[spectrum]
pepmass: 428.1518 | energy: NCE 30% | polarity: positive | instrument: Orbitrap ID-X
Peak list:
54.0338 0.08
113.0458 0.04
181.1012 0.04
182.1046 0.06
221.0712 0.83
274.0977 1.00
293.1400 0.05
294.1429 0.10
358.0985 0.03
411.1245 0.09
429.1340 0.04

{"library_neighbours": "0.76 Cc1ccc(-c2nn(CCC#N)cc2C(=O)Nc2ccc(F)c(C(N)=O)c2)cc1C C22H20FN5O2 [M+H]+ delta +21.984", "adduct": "[M+H]+", "formula": "C24H18FN5O2", "neutral_losses": "H3N (ammonia) to 411.1245", "smiles": "N#CCCn1cc(C(=O)Nc2ccc(F)c(C(N)=O)c2)c(-c2cccc3ccccc23)n1"}
